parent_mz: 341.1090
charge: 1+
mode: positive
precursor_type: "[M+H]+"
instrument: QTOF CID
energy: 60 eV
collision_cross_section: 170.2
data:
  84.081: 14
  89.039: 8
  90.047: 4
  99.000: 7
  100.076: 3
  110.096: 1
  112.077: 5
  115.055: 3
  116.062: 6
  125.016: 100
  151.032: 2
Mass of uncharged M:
340.1012
Ion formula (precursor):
C16H22ClN2O2S+
What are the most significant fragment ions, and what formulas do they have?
125.016 C5H5N2S+; 112.077 C6H10NO+; 100.076 C5H10NO+; 90.047 C7H6+; 89.039 C7H5+; 84.081 C5H10N+
The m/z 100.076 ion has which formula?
C5H10NO+
Precursor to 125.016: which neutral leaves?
C11H17ClO2
Are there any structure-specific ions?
84.081 = tetrahydropyridinium (piperidine type)
Formula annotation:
C16H21ClN2O2S
Rings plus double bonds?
7
Substructures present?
amide; thioether; benzene ring; piperidine; aryl chloride
SMILES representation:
CC(SCc1cccc(Cl)c1)C(=O)N1CCCC(C(N)=O)C1
Name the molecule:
1-(2-{[(3-chlorophenyl)methyl]sulfanyl}propanoyl)piperidine-3-carboxamide
